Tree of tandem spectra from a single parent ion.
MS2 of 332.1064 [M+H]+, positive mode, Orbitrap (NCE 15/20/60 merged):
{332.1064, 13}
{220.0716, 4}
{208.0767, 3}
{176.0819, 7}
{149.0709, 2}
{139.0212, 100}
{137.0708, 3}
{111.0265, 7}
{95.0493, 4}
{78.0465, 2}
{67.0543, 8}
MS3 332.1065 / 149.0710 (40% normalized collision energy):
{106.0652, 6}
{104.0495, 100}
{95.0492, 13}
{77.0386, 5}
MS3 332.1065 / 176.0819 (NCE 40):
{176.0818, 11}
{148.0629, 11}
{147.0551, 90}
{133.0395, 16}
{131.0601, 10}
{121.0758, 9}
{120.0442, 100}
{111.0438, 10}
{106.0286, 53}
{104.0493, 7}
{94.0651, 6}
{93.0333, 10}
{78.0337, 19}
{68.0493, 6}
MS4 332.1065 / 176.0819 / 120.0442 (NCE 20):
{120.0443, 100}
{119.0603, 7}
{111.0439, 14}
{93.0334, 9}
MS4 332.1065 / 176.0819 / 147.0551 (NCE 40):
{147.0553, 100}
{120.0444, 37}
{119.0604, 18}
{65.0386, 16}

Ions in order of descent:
C16H18N3O3S+, minus C8H9NO2S gives C8H9N2O+
C16H18N3O3S+, minus C7H8O2S gives C9H10N3O+, minus C2H4N2 gives C7H6NO+
C16H18N3O3S+, minus C7H8O2S gives C9H10N3O+, minus CH3N gives C8H7N2O+
Formula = C16H17N3O3S
Smiles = Cc1cc(C)c(C(=O)N2CC3CC2C3c2ocnc2C(N)=O)s1
